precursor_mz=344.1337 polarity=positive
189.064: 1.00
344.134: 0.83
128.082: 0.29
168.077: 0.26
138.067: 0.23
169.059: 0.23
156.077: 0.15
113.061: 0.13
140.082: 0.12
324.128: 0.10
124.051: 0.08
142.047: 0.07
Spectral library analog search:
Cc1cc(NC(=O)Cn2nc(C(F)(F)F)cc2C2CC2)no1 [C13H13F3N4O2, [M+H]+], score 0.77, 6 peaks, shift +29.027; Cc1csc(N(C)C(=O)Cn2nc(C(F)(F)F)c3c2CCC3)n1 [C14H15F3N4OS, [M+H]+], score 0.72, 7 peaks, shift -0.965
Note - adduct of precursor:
[M+H]+
Which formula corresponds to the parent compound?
C14H16F3N5O2
DBE:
8
Proposed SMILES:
C(=O)(Cn1nc(C(F)(F)F)c2c1CCC2)Nc1cc(OC)n(C)n1
Instrument:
Bruker timsTOF Pro 2
Collision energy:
stepped 20/40/60 eV
CCS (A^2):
179.5
